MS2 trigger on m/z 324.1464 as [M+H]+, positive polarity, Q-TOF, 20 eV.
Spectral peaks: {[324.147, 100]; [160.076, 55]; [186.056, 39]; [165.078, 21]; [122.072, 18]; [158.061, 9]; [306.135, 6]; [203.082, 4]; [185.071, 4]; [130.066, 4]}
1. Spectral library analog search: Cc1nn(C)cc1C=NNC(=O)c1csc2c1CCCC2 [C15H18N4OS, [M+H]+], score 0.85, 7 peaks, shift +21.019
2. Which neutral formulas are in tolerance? C14H26FNO2S2 (+0.7 ppm), C17H17N5O2 (+2.8 ppm), C9H21F4N5OS (-3.6 ppm), C12H18ClN9 (+5.4 ppm), C16H21NO6 (+6.9 ppm); 34 CHNOPSFCl formulas within 10 ppm
3. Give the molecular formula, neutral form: C17H17N5O2
4. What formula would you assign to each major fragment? 186.056 C11H8NO2+; 165.078 C7H9N4O+; 160.076 C10H10NO+
5. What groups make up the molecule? amide, benzene ring
6. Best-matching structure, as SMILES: Cc1nc(-c2ccccc2)oc1C(=O)NCc1nc(C2CC2)n[nH]1
